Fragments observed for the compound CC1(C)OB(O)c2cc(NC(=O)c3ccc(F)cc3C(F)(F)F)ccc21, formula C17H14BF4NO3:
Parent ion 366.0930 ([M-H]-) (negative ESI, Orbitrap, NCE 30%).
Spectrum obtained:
#m/z (Th), I(rel), ion
163.017, 100, 
202.068, 94, 
366.092, 22, C17H13BF4NO3-
346.085, 13, C17H12BF3NO3-
